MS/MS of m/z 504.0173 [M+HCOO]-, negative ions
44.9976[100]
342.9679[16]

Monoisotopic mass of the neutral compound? 459.0192
Write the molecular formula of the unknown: C18H14IN5O2
Functional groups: methoxy; nitrile; benzene ring
What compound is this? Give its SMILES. c1c(C=Nn2cnnc2)cc(OC)c(OCc2ccccc2C#N)c1I
Which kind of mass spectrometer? Orbitrap ID-X
Energy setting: NCE 15
